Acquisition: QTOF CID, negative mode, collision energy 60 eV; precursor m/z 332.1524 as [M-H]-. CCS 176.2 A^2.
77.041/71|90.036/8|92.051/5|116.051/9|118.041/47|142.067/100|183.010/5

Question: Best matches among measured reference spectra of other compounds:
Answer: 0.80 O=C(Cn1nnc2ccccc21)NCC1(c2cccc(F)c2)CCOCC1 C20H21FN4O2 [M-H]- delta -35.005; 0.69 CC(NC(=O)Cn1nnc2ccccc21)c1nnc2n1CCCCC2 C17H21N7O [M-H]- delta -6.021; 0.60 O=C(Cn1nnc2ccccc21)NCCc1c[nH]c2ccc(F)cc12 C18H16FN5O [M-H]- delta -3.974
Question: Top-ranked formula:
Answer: C19H19N5O
Question: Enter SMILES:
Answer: O=C(Cn1nnc2ccccc21)NCCCc1c[nH]c2ccccc12
